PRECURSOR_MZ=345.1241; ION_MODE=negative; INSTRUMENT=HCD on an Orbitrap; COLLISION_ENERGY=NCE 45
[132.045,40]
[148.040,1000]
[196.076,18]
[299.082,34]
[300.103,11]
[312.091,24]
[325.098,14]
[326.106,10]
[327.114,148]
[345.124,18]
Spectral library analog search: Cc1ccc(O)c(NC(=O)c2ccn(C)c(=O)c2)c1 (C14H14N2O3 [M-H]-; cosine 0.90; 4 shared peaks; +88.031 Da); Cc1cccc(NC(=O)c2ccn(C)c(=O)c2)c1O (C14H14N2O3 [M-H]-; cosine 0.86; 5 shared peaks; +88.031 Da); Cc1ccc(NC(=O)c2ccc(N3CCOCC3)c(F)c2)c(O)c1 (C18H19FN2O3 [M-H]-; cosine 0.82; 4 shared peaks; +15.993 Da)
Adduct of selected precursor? [M-H]-
Uncharged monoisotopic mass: 346.1317
Best-fit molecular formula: C21H18N2O3
Precursor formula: C21H17N2O3-
For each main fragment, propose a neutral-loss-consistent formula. 327.114 C21H15N2O2-, 299.082 C19H11N2O2-, 148.040 C8H6NO2-, 132.045 C8H6NO-
Detected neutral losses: H2O (water) to 327.114
Substructures: amide, phenol, benzene ring, pyridine
Compound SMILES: Cc1cccc(O)c1NC(=O)c1cncc(-c2ccc3c(c2)CCO3)c1
